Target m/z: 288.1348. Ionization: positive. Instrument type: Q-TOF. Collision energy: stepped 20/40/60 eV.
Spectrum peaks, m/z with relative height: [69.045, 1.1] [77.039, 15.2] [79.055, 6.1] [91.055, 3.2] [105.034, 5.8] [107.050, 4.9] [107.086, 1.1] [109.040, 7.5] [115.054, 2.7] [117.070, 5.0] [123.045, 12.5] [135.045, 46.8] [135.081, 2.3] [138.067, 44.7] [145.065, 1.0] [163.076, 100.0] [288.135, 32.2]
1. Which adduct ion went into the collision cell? [M+H]+
2. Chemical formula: C15H17N3O3
3. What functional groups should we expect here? methoxy, aniline nitrogen, benzene ring, pyrimidine
4. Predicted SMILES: COc1ccnc(NCc2ccc3c(c2)OCCCO3)n1
